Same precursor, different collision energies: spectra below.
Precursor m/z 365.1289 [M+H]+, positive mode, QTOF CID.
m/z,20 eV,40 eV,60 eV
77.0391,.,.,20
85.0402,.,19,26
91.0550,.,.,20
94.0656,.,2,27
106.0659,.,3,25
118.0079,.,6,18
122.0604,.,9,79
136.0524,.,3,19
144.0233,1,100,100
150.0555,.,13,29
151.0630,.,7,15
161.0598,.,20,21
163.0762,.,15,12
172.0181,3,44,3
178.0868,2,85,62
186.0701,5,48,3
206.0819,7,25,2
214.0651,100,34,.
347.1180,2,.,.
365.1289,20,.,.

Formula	C16H20N4O4S
Smiles	CCCn1c(O)nnc1SC(C)C(=O)Nc1ccc2c(c1)OCCO2
